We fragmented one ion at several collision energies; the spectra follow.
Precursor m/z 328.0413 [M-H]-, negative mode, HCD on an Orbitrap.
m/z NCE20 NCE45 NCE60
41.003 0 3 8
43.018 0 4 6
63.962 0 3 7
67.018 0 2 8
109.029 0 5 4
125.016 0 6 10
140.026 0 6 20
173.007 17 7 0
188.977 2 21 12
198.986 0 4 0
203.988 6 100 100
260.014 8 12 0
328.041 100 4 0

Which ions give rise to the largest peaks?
260.014 C10H11ClNO3S-
Formula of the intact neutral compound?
C14H16ClNO4S
Structural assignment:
Cc1c(Cl)cccc1S(=O)(=O)NCCC(O)c1ccco1
